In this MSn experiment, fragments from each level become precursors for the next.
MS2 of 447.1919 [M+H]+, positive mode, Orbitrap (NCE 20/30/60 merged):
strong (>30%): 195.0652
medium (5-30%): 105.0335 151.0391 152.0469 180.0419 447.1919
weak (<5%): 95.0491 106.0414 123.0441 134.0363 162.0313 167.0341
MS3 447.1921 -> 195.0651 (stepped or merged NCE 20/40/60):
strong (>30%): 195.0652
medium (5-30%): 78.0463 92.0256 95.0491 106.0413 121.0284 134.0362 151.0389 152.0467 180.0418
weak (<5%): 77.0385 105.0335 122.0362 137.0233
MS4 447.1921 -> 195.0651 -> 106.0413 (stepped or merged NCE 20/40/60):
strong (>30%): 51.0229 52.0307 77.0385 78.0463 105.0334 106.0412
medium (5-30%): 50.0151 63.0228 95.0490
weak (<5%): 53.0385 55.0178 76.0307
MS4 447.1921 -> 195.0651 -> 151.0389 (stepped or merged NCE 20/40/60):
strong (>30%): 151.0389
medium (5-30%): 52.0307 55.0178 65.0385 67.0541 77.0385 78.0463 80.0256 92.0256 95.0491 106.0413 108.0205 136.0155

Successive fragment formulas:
C26H27N2O5+ -(C16H16N2O)-> C10H11O4+ -(C3H5O3)-> C7H6O+
C26H27N2O5+ -(C16H16N2O)-> C10H11O4+ -(C2H4O)-> C8H7O3+
Q: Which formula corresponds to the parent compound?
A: C26H26N2O5
Q: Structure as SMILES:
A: COc1ccc(C(=O)Nc2ccc3c(c2)CN(C(=O)c2ccccc2)CC3)c(OC)c1OC
